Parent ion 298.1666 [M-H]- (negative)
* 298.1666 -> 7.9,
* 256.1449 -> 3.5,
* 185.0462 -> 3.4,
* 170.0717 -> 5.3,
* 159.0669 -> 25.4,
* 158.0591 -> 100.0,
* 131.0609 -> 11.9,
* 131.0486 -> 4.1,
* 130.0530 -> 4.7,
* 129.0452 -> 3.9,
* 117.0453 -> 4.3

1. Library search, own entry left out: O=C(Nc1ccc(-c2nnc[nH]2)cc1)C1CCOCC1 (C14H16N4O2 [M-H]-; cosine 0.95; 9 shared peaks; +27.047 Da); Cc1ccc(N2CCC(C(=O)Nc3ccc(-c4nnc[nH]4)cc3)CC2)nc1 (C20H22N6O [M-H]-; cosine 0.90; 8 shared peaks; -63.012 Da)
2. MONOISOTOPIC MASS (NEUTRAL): 299.1746
3. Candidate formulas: C16H29NS2 (-0.9 ppm), C15H25NO5 (+2.0 ppm), C16H21N5O (-2.5 ppm), C10H26ClN5O3 (+4.9 ppm); 9 CHNOPSFCl formulas within 5 ppm
4. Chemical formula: C16H21N5O
5. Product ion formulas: 159.0669 C8H7N4-; 158.0591 C8H6N4-; 129.0452 C8H5N2-
6. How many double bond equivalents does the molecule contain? 9
7. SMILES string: n1cn[nH]c1-c1ccc(NC(=O)CCC2CCNCC2)cc1
8. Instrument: Orbitrap ID-X
9. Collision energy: NCE 60
